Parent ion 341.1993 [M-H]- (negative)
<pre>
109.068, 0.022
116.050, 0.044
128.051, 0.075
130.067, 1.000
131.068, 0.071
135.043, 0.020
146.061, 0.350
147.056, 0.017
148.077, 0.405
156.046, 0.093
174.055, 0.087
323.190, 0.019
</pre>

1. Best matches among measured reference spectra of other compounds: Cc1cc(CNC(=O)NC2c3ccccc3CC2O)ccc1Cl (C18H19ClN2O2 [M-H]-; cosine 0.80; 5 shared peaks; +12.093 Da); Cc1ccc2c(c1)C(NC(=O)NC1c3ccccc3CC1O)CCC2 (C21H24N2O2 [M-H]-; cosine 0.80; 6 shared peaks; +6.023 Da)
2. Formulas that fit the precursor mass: C19H26N4O2 (+2.9 ppm), C14H26F4N4O (+6.7 ppm), C16H27F5N2 (-8.4 ppm); 32 CHNOPSFCl formulas within 10 ppm
3. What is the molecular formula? C19H26N4O2
4. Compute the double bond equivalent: 9
5. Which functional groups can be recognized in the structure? alcohol, urea, benzene ring, pyrazole
6. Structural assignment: CCc1c(NC(=O)NC2c3ccccc3CC2O)cnn1CC(C)C
7. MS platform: Bruker timsTOF Pro 2
8. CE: 40 eV
9. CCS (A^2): 189.4
